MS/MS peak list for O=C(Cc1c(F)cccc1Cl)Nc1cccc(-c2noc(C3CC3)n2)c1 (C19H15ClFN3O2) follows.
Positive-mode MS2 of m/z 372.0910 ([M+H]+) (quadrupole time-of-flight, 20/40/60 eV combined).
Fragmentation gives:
69.0335 | 100
372.0904 | 37
304.0645 | 37
143.0062 | 35
134.0717 | 18
202.0980 | 18
93.0574 | 8
